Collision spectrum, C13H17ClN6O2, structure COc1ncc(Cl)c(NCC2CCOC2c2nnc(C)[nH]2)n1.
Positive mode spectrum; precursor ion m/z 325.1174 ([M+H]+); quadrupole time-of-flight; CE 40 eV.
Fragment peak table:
Large [> 30 %]: 136.087 [C7H10N3+] / 143.001 [C5H4ClN2O+] / 160.028 [C5H7ClN3O+] / 166.098 [C8H12N3O+] / 172.028 [C6H7ClN3O+]
Medium [5–30 %]: 83.050 [C5H7O+] / 110.036 [C4H4N3O+] / 112.051 [C4H6N3O+] / 138.103 [C7H12N3+] / 148.087 [C8H10N3+] / 154.098 [C7H12N3O+] / 180.114 [C9H14N3O+]
